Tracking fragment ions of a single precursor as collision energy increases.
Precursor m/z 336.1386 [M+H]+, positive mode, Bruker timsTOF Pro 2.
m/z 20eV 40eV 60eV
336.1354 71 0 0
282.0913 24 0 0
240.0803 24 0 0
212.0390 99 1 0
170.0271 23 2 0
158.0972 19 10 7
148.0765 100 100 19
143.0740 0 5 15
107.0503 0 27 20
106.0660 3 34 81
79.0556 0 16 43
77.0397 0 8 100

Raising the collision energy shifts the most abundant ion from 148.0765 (C9H10NO+) to 77.0397 (C6H5+).
fragments: 282.0913 C12H16N3O3S+, 240.0803 C10H14N3O2S+, 212.0390 C9H10NO3S+, 170.0271 C7H8NO2S+, 148.0765 C9H10NO+, 106.0660 C7H8N+, 79.0556 C6H7+, 77.0397 C6H5+
formula: C16H21N3O3S
smiles: CC(=O)Nc1cc(S(=O)(=O)N(CCC#N)CC2CC2)ccc1C
